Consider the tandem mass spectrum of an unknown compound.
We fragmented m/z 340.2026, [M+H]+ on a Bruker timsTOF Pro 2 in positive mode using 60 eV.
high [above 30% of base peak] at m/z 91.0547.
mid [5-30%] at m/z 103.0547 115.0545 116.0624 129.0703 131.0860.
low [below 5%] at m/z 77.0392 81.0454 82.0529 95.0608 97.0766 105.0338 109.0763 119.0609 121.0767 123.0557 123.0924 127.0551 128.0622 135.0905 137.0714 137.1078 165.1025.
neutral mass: 339.1947
diagnostic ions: 91.0547 = benzyl/tropylium, 77.0392 = phenyl
formula: C20H25N3O2
rdbe: 10
groups: amide; benzene ring; imidazole
smiles: CCn1ccnc1C1OCCC1NC(=O)C1(Cc2ccccc2)CC1
